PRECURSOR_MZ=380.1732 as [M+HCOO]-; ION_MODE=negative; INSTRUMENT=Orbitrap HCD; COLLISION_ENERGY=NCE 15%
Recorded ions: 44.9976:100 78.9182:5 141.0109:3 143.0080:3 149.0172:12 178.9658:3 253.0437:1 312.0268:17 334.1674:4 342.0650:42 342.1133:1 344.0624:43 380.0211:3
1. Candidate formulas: C11H23ClFN9 (+0.3 ppm), C19H21N5O (+1.2 ppm), C11H22F5N5O (+1.6 ppm); 13 CHNOPSFCl formulas within 5 ppm
2. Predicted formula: C19H21N5O
3. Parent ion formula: C20H22N5O3-
4. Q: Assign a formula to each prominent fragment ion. 334.1674 C19H20N5O-
